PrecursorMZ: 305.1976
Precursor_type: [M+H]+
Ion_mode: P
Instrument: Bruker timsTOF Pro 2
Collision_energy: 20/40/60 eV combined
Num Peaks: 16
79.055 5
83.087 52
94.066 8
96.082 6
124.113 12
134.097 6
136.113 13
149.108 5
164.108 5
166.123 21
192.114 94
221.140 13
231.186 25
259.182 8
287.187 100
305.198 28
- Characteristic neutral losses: H2O (water) to 287.187
- what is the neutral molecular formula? C16H24N4O2
- Title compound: 5-[1-(cyclopentylmethyl)-5-methyl-1H-1,2,3-triazole-4-carbonyl]-5-azaspiro[2.4]heptan-7-ol
- Structure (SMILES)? Cc1c(C(=O)N2CC(O)C3(CC3)C2)nnn1CC1CCCC1
